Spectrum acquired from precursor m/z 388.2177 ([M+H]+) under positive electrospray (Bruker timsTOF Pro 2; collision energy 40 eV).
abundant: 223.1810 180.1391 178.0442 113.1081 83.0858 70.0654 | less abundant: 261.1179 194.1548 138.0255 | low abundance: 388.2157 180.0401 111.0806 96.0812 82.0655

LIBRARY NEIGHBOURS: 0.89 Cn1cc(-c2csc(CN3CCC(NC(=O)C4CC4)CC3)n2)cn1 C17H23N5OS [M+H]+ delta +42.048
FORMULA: C20H29N5OS
SMILES: Cn1cc(-c2csc(CN3CCC(NC(=O)C4CCCCC4)CC3)n2)cn1
NAME: N-(1-{[4-(1-methyl-1H-pyrazol-4-yl)-1,3-thiazol-2-yl]methyl}piperidin-4-yl)cyclohexanecarboxamide
